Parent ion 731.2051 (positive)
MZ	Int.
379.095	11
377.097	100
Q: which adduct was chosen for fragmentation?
[2M+Na]+
Theoretical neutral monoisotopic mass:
354.1072
Assigned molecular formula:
C16H22N2O3S2
MS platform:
Bruker timsTOF Pro 2
Which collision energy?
40 eV
CCS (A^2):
263.1
